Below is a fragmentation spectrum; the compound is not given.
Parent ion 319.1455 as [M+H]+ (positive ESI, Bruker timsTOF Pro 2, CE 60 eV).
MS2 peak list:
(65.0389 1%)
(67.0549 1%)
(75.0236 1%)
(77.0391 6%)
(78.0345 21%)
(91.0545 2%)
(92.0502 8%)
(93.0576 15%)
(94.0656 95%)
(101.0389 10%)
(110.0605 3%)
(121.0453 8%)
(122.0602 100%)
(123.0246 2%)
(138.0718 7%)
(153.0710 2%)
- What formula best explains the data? C17H19FN2O3
- Predicted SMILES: COC(C)(C(=O)NCc1ccc(C)[nH]c1=O)c1ccccc1F
